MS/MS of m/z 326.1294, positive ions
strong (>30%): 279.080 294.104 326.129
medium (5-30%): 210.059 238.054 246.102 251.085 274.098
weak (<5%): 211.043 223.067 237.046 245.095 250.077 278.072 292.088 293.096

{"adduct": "[M+H]+", "neutral_mass": "325.1227", "formula": "C18H16FN3O2", "fragments": "294.104 C17H13FN3O+, 274.098 C17H12N3O+, 250.077 C15H9FN3+, 246.102 C16H12N3+", "groups": "ester, methoxy, aniline nitrogen, benzene ring, pyridine, aryl fluoride", "name": "methyl 4-[(5-fluoro-2-methylphenyl)amino]-7-methyl-1,8-naphthyridine-3-carboxylate", "smiles": "c1(C)ccc2c(Nc3cc(F)ccc3C)c(C(=O)OC)cnc2n1", "instrument": "Orbitrap ID-X, MSn scans merged into one pseudo-MS2", "collision_energy": "NCE 20/40/45/60 merged"}
